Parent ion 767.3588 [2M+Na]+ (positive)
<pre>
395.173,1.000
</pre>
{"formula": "C24H24N2O2", "fragments": "395.173 C24H24N2NaO2+", "instrument": "Bruker timsTOF Pro 2", "collision_energy": "40 eV", "ccs": "281.1"}
